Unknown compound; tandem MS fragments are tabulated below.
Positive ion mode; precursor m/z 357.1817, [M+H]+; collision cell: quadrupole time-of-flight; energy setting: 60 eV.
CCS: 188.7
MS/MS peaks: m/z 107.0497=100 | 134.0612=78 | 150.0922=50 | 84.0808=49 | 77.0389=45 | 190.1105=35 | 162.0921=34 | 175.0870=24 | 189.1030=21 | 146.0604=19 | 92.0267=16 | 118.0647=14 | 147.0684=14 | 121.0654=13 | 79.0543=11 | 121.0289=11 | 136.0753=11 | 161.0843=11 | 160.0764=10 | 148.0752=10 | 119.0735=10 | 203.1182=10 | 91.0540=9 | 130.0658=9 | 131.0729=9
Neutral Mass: 356.1736
Precursor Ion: C20H25N2O4+
Fragments: 150.0922 C9H12NO+, 134.0612 C8H8NO+, 107.0497 C7H7O+
Diagnostic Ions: 77.0389 = phenyl
Formula: C20H24N2O4
Rdbe: 10
Groups: carboxylic acid, methoxy, tertiary amine, aniline nitrogen, benzene ring, piperazine
Smiles: COc1cccc(N2CCN(CCOc3ccccc3C(=O)O)CC2)c1
